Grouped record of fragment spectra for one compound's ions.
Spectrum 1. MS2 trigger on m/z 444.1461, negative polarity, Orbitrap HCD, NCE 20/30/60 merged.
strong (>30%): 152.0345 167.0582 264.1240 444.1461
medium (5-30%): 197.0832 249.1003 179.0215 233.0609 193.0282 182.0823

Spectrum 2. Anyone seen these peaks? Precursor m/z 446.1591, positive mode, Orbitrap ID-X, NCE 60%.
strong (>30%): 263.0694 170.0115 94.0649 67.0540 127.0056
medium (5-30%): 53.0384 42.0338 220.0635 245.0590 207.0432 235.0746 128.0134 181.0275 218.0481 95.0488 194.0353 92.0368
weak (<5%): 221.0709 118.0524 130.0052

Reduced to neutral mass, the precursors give 445.1534 from 444.1461 as [M-H]-, 445.1518 from 446.1591 as [M+H]+.
What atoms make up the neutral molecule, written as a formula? C21H24ClN5O4
Label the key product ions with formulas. from the [M-H]- precursor, 264.1240 C14H18NO4-; 197.0832 C11H9N4-; 193.0282 C8H6ClN4-; 182.0823 C9H12NO3-
Assigned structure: COc1cc(NC(=O)C2CCCN(c3nnc4ccc(Cl)cn34)C2)cc(OC)c1OC
Compound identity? 1-{6-CHLORO-[1,2,4]TRIAZOLO[4,3-A]PYRIDIN-3-YL}-N-(3,4,5-TRIMETHOXYPHENYL)PIPERIDINE-3-CARBOXAMIDE
